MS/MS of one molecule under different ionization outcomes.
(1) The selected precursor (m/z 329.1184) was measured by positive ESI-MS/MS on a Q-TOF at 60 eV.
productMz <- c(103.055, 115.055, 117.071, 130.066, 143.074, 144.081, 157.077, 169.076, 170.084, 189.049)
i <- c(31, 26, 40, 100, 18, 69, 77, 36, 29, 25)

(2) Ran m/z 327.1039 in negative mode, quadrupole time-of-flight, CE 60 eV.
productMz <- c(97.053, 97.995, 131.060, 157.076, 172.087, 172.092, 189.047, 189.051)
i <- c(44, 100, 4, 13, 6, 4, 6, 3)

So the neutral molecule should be 328.1111 from 329.1184 as [M+H]+, 328.1112 from 327.1039 as [M-H]-.
- What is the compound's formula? C15H16N6OS
- Annotate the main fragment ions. from the [M-H]- precursor, 157.076 C10H9N2-, 97.995 C3H2N2S-, 97.053 C3H5N4-
- Inferred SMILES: Cc1ccccc1-n1ccnc1SCC(=O)NCc1c[nH]nn1
- So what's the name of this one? 2-{[1-(2-methylphenyl)-1H-imidazol-2-yl]sulfanyl}-N-[(1H-1,2,3-triazol-4-yl)methyl]acetamide
